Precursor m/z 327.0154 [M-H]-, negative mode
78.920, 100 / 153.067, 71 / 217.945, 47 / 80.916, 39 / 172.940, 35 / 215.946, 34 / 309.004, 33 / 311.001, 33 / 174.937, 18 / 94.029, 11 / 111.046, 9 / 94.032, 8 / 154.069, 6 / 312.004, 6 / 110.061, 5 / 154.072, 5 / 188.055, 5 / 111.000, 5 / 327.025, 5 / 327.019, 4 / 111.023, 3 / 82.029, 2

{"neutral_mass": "328.0223", "formula": "C13H14BrFN2O2", "fragments": "309.004 C13H11BrFN2O-; 215.946 C7H4BrFNO-; 172.940 C6H3BrF-; 153.067 C7H9N2O2-; 78.920 Br-", "neutral_losses": "H2O (water) to 309.004", "diagnostic_ions": "78.920 = bromide", "groups": "amide; benzene ring; aryl fluoride; aryl bromide", "smiles": "NC(=O)C1CCCC1NC(=O)c1ccc(Br)c(F)c1", "instrument": "Bruker timsTOF Pro 2", "collision_energy": "40 eV", "ccs": "165.5"}
